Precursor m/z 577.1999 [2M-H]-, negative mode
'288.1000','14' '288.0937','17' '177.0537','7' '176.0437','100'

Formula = C12H14F3N3O2
Name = rac-(1R,2S)-2-{[2-methyl-6-(trifluoromethyl)pyrimidin-4-yl]amino}cyclopentane-1-carboxylic acid
Smiles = n1c(C(F)(F)F)cc(NC2CCCC2C(=O)O)nc1C
Instrument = Bruker timsTOF Pro 2
Collision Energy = 60 eV
Ccs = 227.5
